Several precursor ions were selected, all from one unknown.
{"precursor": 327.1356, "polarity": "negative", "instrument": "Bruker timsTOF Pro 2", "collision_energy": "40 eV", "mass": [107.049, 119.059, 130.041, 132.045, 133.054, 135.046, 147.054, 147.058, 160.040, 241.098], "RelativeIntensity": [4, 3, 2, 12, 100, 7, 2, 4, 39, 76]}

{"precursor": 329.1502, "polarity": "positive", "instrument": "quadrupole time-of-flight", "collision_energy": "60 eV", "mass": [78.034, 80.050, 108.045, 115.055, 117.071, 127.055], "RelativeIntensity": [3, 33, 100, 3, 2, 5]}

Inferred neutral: 328.1429 from 327.1356 as [M-H]-; 328.1429 from 329.1502 as [M+H]+
Top-ranked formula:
C18H20N2O4
Can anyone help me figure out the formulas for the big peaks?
from the [M-H]- precursor, 241.098 C14H13N2O2-; 160.040 C9H6NO2-; 135.046 C8H7O2-; 133.054 C8H7NO-; 132.045 C8H6NO-
What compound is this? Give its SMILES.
COC(=O)C1CN(C(=O)c2cccn2C)CC1c1ccc(O)cc1
